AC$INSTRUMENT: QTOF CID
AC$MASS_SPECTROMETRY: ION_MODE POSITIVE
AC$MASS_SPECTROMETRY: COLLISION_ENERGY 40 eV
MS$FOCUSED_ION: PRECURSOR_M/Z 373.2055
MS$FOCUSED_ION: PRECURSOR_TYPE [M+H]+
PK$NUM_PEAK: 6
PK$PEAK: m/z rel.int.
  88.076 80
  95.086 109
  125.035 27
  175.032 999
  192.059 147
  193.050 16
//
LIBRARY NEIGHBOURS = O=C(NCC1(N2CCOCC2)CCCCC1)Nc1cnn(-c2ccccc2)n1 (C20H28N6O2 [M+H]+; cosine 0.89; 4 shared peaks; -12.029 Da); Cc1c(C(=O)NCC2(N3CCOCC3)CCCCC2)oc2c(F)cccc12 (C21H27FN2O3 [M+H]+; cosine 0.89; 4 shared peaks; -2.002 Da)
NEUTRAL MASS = 372.1973
FORMULA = C17H26F2N4O3
GROUPS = amide, tertiary amine, morpholine, pyrazole
SMILES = O=C(NCC1(N2CCOCC2)CCCCC1)c1cc(OC(F)F)n(C)n1
